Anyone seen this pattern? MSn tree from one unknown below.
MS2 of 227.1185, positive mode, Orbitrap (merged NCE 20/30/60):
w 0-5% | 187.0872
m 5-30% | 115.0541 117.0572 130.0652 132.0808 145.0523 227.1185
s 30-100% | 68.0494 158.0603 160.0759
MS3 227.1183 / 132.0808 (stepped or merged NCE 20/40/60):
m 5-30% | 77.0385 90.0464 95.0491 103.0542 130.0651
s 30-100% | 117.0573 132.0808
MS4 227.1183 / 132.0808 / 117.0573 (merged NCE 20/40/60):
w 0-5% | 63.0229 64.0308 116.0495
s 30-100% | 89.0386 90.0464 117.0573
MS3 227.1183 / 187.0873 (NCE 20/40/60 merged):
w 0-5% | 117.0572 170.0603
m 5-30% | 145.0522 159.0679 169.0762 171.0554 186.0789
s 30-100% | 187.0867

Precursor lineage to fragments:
C14H15N2O+, minus C5H5NO gives C9H10N+, minus CH3 gives C8H7N+
C14H15N2O+, minus C3H4 gives C11H11N2O+
{"adduct": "[M+H]+", "formula": "C14H14N2O", "class": "Quinolines and derivatives / 8-hydroxyquinolines", "smiles": "C#CCN(C)Cc1ccc(O)c2ncccc12"}
